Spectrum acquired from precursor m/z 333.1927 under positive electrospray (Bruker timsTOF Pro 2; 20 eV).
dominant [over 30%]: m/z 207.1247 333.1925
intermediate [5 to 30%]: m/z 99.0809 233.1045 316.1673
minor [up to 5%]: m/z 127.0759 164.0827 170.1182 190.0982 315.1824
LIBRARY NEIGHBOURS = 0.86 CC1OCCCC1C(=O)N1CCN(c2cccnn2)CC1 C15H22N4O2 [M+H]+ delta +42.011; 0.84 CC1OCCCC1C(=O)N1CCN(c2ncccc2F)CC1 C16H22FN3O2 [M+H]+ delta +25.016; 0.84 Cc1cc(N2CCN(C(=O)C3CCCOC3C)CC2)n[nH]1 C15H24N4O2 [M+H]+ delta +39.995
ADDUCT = [M+H]+
CANDIDATE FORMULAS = C17H24N4O3 (+1.8 ppm), C13H28F3N2O2P (+4.1 ppm), C12H22F2N8O (-9.2 ppm); 26 CHNOPSFCl formulas within 10 ppm
FORMULA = C17H24N4O3
FRAGMENTS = 316.1673 C17H22N3O3+, 233.1045 C11H13N4O2+, 207.1247 C10H15N4O+, 190.0982 C10H12N3O+, 127.0759 C7H11O2+, 99.0809 C6H11O+
RDBE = 8
SMILES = CC1OCCCC1C(=O)N1CCN(c2ccc(C(N)=O)cn2)CC1
NAME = 6-[4-(2-methyloxane-3-carbonyl)piperazin-1-yl]pyridine-3-carboxamide
